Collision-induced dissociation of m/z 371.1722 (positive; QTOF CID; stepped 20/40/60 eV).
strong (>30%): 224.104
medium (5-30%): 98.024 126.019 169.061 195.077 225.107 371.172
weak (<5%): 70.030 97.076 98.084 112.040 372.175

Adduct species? [M+H]+
exact_mass_neutral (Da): 370.1641
Formula, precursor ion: C19H23N4O4+
Product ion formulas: 224.104 C10H14N3O3+; 195.077 C9H11N2O3+; 169.061 C7H9N2O3+; 126.019 C5H4NO3+; 98.024 C4H4NO2+
Propose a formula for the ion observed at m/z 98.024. C4H4NO2+
Which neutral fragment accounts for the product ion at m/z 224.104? C9H9NO
Write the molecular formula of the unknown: C19H22N4O4
Note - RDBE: 11
What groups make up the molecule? amide; methoxy; tertiary amine; benzene ring; piperazine
Structure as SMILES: COc1cc(C(=O)N2CCN(CC(=O)N3CCc4ccccc43)CC2)on1
